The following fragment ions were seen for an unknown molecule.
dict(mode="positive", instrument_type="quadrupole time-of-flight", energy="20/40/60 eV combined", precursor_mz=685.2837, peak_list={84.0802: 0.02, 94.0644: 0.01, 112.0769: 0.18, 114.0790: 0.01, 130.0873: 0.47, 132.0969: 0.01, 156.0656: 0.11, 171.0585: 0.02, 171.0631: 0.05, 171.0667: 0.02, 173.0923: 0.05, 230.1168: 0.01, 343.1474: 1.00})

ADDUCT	[2M+H]+
FORMULA	C16H20F2N2O4
SMILES	CC(NC(=O)N1CCC(C(=O)O)CC1)c1cccc(OC(F)F)c1
